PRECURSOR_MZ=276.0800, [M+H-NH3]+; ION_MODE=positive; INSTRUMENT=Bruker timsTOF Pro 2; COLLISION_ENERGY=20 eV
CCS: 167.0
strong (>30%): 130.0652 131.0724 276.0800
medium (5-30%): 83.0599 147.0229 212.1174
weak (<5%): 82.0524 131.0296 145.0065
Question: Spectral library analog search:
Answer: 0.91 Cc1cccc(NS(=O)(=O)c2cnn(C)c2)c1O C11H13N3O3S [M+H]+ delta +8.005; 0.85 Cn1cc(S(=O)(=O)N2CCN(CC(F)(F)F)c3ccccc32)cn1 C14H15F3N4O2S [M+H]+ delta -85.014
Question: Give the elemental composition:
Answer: C13H16N4O2S
Question: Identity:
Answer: N-[(1R,2R)-1-amino-2,3-dihydro-1H-inden-2-yl]-1-methyl-1H-imidazole-4-sulfonamide
Question: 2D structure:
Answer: Cn1cnc(S(=O)(=O)NC2Cc3ccccc3C2N)c1
